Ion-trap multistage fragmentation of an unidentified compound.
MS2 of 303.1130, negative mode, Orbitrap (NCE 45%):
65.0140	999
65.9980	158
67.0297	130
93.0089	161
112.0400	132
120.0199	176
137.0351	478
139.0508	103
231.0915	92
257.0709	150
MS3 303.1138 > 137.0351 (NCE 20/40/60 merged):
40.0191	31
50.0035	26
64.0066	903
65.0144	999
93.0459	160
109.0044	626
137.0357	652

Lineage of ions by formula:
C11H19N4O4S- -(C5H14N2O2S)-> C6H5N2O2-
1. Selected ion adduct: [M-H]-
2. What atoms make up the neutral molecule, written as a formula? C11H20N4O4S
3. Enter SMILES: O=S(=O)(NCCN(C)CC)c1[nH]ncc1C(=O)OCC
